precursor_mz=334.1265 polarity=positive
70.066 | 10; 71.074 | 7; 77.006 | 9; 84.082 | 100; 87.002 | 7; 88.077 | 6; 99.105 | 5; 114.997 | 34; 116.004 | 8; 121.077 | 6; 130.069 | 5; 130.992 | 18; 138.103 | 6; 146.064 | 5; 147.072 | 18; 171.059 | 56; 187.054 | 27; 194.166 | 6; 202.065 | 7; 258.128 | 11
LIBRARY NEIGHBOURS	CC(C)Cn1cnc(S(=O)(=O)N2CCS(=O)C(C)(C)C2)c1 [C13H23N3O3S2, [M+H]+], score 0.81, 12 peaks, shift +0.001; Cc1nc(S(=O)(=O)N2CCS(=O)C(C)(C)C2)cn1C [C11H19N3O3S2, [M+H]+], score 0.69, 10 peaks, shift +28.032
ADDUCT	[M+H]+
CANDIDATE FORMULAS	C13H23N3O3S2 (+3.4 ppm), C16H19F4NS (+5.4 ppm), C8H15F4N7O3 (+5.9 ppm); 61 CHNOPSFCl formulas within 10 ppm
FORMULA	C13H23N3O3S2
RDBE	4
SMILES	CCC(C)n1cnc(S(=O)(=O)N2CCS(=O)C(C)(C)C2)c1
INSTRUMENT	Bruker timsTOF Pro 2
COLLISION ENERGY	40 eV
CCS	174.0
